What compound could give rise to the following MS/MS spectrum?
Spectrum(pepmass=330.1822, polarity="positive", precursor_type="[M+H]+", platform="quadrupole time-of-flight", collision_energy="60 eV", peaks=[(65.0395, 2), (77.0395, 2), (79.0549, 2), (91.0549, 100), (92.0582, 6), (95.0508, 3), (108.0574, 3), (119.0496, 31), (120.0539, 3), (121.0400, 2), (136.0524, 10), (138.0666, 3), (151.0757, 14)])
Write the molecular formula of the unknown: C18H23N3O3. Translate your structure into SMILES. n1ccc(C(N)=O)cc1NC(C)c1ccc(OC(C)C)c(OC)c1.
